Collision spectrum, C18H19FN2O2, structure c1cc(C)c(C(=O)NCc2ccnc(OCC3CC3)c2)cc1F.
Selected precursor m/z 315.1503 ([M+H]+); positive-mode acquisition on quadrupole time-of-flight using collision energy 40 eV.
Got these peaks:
• 80.050   4
• 108.045   4
• 109.046   21 = C7H6F+
• 137.040   100 = C8H6FO+
• 261.104   16 = C14H14FN2O2+
